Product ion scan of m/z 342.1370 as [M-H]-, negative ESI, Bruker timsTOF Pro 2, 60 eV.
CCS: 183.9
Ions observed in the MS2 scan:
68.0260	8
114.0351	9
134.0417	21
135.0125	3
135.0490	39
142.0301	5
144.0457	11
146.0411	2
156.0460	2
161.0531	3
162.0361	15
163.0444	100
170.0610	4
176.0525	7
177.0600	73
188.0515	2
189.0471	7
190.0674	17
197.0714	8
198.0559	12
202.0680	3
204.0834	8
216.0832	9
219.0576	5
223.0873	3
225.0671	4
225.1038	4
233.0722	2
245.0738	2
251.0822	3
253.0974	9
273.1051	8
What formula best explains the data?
C17H18FN5O2
Molecular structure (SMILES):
O=C1CCc2cc(C(=O)N3CCCC3Cn3ccnn3)c(F)cc2N1
